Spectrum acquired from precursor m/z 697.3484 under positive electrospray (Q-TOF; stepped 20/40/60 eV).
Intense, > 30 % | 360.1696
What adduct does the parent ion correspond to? [2M+Na]+
MONOISOTOPIC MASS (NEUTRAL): 337.1790
Anyone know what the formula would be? C20H23N3O2
